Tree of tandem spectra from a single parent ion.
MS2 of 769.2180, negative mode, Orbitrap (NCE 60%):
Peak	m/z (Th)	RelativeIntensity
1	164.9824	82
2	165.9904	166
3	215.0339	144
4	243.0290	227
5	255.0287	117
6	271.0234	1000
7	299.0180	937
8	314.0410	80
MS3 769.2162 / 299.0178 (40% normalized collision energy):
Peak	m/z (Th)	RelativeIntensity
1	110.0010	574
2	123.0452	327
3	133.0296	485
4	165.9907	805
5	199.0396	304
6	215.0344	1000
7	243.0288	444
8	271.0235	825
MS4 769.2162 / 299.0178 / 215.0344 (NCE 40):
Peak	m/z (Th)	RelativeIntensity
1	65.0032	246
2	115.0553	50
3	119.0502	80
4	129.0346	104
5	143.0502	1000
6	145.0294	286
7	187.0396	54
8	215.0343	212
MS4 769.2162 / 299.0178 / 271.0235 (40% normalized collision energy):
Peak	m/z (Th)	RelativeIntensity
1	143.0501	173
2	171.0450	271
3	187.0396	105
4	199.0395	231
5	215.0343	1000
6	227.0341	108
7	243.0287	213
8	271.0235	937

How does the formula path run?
C34H41O20-, minus C19H34O13 gives C15H7O7-, minus CO gives C14H7O6-
adduct	[M-H]-
formula	C34H42O20
class	Phenylpropanoids and polyketides > Flavonoids > Flavonoid glycosides
smiles	C1(O)C(C)OC(OCC2OC(Oc3c(-c4ccc(O)cc4)oc4cc(O)c(OC)c(O)c4c3=O)C(OC3OC(C)C(O)C(O)C3O)C(O)C2O)C(O)C1O
